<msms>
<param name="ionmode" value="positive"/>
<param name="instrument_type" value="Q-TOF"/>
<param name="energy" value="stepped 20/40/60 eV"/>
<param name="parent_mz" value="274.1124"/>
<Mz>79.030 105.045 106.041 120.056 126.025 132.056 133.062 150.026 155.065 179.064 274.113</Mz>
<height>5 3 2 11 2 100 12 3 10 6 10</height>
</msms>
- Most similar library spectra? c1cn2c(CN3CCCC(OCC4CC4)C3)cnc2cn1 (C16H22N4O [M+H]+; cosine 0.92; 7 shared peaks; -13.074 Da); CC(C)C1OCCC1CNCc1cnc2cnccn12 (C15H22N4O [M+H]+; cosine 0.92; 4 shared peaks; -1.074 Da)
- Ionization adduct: [M+H]+
- Formula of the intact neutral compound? C13H15N5S
- Connectivity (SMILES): CCCc1cnc(NCc2cnc3cnccn23)s1
